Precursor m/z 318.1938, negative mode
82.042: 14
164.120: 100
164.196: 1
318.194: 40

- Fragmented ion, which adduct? [M-H]-
- Candidate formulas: C16H25N5O2 (+0.8 ppm), C16H33NOS2 (+2.3 ppm), C14H30N3O3P (-4.4 ppm); 11 CHNOPSFCl formulas within 10 ppm
- Suggest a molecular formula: C16H25N5O2
- Top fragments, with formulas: 164.120 C9H14N3-, 82.042 C3H4N3-
- Groups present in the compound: lactam, urea, pyrazole
- Connectivity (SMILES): C1CCCCC1n1nccc1NC(=O)NC1CCC(=O)N(C)C1
- Instrument: Bruker timsTOF Pro 2
- Which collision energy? 20 eV
- Collision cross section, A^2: 185.5
